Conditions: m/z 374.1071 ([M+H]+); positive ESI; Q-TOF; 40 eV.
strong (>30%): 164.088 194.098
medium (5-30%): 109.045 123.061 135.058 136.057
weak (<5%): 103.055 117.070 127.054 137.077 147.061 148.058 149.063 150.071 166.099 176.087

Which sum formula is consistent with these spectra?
C19H17ClFN3O2
Which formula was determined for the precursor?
C19H18ClFN3O2+
Identify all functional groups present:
tertiary amine; benzene ring; morpholine; aryl fluoride; aryl chloride
Assigned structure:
C1COC(c2cccc(F)c2)CN1Cc1nc(-c2cccc(Cl)c2)no1
